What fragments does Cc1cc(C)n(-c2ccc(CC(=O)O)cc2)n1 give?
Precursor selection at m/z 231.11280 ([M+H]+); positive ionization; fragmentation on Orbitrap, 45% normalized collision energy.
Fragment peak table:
strong (>30%): 231.11249 [C13H15N2O2+] 186.11494 [C12H14N2+] 185.10720 [C12H13N2+] 144.08061
medium (5-30%): 191.08124 171.09161 [C11H11N2+] 169.08866 [C12H11N+] 158.09626 146.08374 145.07587 143.07278 131.07280 130.06500 117.06975
weak (<5%): 213.10209 [C13H13N2O+] 170.08375 [C11H10N2+] 168.08067 [C12H10N+] 145.08860 142.07746 42.03382
